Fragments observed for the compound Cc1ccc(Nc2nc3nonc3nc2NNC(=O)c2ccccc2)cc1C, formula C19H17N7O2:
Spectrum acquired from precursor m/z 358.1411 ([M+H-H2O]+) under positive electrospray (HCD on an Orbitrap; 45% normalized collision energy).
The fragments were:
mz,intensity,formula
313.120,100,
210.077,46,C11H8N5+
275.129,43,
237.088,40,C12H9N6+
144.055,33,
104.049,29,C7H6N+
300.124,27,
327.135,25,
157.076,21,
145.076,19,
126.091,18,
171.066,18,
118.065,18,C8H8N+
302.140,17,
171.080,17,
286.122,17,
105.070,16,C8H9+
95.049,16,
185.082,15,
55.054,15,
